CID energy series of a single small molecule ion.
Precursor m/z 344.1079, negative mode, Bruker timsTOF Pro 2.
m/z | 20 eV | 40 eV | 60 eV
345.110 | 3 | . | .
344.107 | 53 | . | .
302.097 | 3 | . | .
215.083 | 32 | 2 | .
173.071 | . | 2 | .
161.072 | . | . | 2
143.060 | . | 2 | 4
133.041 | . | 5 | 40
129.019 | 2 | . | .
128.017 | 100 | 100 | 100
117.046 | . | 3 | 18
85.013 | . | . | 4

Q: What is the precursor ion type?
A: [M-H]-
Q: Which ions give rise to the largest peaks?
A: 215.083 C12H11N2O2-, 133.041 C7H5N2O-, 128.017 C5H6NOS-, 117.046 C7H5N2-
Q: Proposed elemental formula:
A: C17H19N3O3S
Q: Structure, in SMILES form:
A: Cc1sc(=O)n(CCC(=O)N2CCC(=O)Nc3ccccc32)c1C
